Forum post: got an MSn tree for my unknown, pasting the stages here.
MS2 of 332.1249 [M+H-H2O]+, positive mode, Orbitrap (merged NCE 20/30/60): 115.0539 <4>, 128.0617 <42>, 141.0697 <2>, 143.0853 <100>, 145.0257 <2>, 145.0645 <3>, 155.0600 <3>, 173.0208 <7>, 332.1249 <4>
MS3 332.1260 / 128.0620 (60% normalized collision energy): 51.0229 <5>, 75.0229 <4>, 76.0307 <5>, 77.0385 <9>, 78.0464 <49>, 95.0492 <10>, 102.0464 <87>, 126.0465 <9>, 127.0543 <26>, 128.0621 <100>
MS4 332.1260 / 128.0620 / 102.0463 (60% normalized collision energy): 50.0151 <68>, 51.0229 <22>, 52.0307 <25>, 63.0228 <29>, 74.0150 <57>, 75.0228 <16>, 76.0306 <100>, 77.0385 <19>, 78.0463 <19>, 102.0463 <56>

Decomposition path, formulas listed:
C19H17F3NO+, minus C9H9F3NO gives C10H8+, minus C2H2 gives C8H6+
- So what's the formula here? C19H18F3NO2
- Tentative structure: N(CC1(O)CCc2ccccc2C1)C(=O)c1ccccc1C(F)(F)F
